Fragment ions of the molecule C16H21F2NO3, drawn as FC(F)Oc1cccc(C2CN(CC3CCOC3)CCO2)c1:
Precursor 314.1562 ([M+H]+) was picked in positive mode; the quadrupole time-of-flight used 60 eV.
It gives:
HIGH [over 30%] at m/z 77.0388 [C6H5+] 103.0547 [C8H7+] 121.0654.
MID [5 to 30%] at m/z 91.0546 [C7H7+] 93.0703 [C7H9+] 123.0612 130.0653 [C9H8N+] 131.0497 [C9H7O+] 157.0460 [C8H7F2O+] 171.0617 [C9H9F2O+].
LOW [up to 5%] at m/z 68.0496 [C4H6N+] 102.0465 [C8H6+] 107.0493 [C7H7O+] 115.0545 [C9H7+] 117.0576 [C8H7N+] 196.0579 [C10H8F2NO+].
CCS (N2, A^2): 172.7
